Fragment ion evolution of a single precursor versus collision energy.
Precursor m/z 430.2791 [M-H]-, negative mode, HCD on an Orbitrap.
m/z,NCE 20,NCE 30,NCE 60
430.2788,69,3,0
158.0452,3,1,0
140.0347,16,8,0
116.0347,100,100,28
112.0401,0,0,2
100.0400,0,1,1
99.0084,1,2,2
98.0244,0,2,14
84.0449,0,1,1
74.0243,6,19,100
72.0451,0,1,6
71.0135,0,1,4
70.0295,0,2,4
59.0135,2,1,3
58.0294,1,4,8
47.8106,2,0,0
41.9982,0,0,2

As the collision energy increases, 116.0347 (C4H6NO3-) gives way to 74.0243 (C2H4NO2-) as the dominant ion.
fragments: 140.0347 C6H6NO3-, 116.0347 C4H6NO3-, 98.0244 C4H4NO2-, 74.0243 C2H4NO2-
formula: C22H41NO7
smiles: CCCCCCC(O)CCCCCCC=CC(O)C(O)C(O)C(NC(C)=O)C(=O)O
name: Sphingofungin D
main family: Trichocomaceae
